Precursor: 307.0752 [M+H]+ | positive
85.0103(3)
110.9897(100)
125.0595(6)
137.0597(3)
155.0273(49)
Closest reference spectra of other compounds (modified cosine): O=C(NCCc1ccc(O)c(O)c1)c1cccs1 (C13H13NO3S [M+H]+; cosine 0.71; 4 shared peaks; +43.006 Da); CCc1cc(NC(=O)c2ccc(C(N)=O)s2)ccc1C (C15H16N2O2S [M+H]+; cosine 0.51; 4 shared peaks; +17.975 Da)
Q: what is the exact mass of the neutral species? 306.0674
Anyone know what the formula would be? C14H14N2O4S
Major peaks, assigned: 155.0273 C6H7N2OS+, 125.0595 C7H9O2+, 110.9897 C5H3OS+
Inferred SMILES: COc1ccccc1OCC(=O)NNC(=O)c1cccs1
Instrument: Orbitrap ID-X
Collision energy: 20% (normalized)
